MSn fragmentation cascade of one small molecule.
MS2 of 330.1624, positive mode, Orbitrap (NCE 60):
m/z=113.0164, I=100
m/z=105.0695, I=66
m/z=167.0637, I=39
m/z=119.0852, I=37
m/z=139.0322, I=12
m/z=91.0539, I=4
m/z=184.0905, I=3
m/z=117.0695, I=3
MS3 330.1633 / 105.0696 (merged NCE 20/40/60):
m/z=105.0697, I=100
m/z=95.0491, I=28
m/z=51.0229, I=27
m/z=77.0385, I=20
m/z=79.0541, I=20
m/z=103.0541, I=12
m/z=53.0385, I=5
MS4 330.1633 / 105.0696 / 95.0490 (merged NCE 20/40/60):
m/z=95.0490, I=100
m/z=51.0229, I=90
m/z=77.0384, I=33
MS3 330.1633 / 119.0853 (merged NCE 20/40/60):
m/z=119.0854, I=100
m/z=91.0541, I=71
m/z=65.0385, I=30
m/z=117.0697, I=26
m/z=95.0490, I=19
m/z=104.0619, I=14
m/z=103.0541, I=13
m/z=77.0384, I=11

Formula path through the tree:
C18H24N3OS+, minus C10H15N3OS gives C8H9+
C18H24N3OS+, minus C9H13N3OS gives C9H11+
Adduct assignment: [M+H]+. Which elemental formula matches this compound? C18H23N3OS. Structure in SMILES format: Cc1ccccc1CCC(=O)NC1CCN(c2nccs2)CC1.
